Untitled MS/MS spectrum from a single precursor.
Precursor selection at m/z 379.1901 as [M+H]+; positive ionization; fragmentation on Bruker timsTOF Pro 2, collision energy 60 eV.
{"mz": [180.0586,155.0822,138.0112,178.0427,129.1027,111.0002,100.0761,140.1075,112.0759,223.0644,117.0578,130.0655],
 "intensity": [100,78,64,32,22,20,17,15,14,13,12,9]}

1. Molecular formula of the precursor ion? C19H28ClN4O2+
2. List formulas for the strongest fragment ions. 180.0586 C10H11ClN+, 155.0822 C7H11N2O2+, 138.0112 C7H5ClN+
3. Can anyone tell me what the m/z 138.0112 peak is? C7H5ClN+
4. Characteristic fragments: 100.0761 = methylene-morpholinium
5. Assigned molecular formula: C19H27ClN4O2
6. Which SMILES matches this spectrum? O=C(NC1CCN(c2ccc(Cl)cc2)C1)N1CCC(N2CCOCC2)C1
7. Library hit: N-[1-(4-chlorophenyl)pyrrolidin-3-yl]-3-(morpholin-4-yl)pyrrolidine-1-carboxamide
